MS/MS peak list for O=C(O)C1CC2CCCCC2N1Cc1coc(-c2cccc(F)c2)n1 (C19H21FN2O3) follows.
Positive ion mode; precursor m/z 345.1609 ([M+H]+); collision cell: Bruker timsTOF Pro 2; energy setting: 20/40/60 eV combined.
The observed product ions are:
345.163 [100]  121.046 [87]  299.157 [35]  148.057 [34]  176.051 [29]
101.039 [19]  129.046 [2]
CCS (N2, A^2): 181.4
